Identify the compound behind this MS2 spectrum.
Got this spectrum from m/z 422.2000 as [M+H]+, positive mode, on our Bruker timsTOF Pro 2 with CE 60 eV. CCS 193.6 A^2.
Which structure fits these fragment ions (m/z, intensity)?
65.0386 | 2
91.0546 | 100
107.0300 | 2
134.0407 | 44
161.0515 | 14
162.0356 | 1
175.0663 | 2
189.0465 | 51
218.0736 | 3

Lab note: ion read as [M+H]+, so M = 422.2000 - 1.0073 = 421.1927 Da.
112 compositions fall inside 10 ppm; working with C23H24FN5O2 (+3.1 ppm; RDBE 14).
Assign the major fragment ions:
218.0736 C11H9FN3O+, loss of C12H16N2O
189.0465 C10H6FN2O+, loss of C13H19N3O
161.0515 C9H6FN2+, loss of C14H19N3O2
91.0546 C7H7+, loss of C16H18FN5O2; benzyl/tropylium
Note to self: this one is c1cc(-n2cncc2C(=O)N2CCN(C(=O)N(C)Cc3ccccc3)CC2)ccc1F, C23H24FN5O2.
